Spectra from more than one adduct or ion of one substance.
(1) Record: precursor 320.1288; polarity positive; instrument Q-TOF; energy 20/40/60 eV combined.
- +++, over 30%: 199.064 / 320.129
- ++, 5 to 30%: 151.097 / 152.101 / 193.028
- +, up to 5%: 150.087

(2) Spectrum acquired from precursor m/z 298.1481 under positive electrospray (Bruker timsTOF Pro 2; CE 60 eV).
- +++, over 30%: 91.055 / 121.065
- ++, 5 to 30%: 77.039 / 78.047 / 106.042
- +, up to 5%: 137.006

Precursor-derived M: 297.1396 from 320.1288 as [M+Na]+; 297.1408 from 298.1481 as [M+H]+.
{"formula": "C15H23NO3S", "fragments": "from the [M+H]+ precursor, 121.065 C8H9O+; 106.042 C7H6O+; 91.055 C7H7+; 78.047 C6H6+; 77.039 C6H5+", "smiles": "COc1cccc(CS(=O)C(C)C(=O)NC(C)(C)C)c1"}
